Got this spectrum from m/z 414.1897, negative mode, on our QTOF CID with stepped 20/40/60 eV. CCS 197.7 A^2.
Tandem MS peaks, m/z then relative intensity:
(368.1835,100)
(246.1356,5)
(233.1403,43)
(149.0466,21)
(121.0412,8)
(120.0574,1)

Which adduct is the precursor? [M+HCOO]-
Which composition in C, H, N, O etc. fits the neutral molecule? C18H23N7O2
Assigned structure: Cn1cc(-c2nc(C3CCCCCN3C(=O)CCc3c[nH]cn3)no2)cn1
Known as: 3-(1H-imidazol-4-yl)-1-{2-[5-(1-methyl-1H-pyrazol-4-yl)-1,2,4-oxadiazol-3-yl]azepan-1-yl}propan-1-one
